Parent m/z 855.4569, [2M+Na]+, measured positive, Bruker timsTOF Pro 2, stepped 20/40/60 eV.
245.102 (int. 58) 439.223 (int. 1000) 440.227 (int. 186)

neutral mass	416.2336
formula	C21H29FN6O2
precursor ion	C42H58F2N12NaO4+
